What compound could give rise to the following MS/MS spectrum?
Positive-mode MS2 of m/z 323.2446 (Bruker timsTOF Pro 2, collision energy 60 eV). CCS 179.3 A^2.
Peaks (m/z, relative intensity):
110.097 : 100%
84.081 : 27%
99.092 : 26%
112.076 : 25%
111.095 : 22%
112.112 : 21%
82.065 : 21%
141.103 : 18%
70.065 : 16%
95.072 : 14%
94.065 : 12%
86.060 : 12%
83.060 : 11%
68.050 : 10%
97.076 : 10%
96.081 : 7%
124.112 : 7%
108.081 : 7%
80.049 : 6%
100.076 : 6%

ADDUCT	[M+H]+
FORMULA	C17H30N4O2
GROUPS	amide, tertiary amine, piperazine, pyrrolidine
SMILES	CC(=O)N1CCN(C2CN(C(C)C(=O)NC3CC3)CC2C)CC1
